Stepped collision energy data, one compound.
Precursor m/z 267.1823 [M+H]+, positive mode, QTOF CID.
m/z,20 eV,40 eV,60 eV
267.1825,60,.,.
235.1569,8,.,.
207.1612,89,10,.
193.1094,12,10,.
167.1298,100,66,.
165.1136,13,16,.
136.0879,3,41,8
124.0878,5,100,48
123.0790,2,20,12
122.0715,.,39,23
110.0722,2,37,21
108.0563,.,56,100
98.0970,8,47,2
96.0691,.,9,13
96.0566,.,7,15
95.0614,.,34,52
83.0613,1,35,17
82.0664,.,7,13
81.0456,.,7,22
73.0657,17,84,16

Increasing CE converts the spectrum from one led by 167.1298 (C8H15N4+) to one led by 108.0563 (C5H6N3+).
Molecular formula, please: C13H22N4O2. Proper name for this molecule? 2-methoxy-1-[4-(1-methyl-1H-pyrazol-4-yl)piperazin-1-yl]butan-1-one. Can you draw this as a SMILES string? C1CN(c2cnn(C)c2)CCN1C(=O)C(CC)OC.
